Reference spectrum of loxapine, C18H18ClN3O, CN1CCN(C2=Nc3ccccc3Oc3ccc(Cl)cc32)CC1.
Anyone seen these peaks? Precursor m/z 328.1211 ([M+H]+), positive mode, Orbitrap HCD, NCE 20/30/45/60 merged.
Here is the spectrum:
mass/charge	height	annotation
42.0338	6	C2H4N+
58.0650	5	C3H8N+
84.0806	19	C5H10N+
118.0650	3
119.0729	2
164.0494	3	C12H6N+
193.0521	41	C10H10ClN2+
200.0260	6	C12H7ClN+
208.0994	2	C14H12N2+
228.0209	11	C13H7ClNO+
235.0865	4	C15H11N2O+
271.0630	100	C15H12ClN2O+
297.0789	10	C17H14ClN2O+
328.1208	58	C18H19ClN3O+
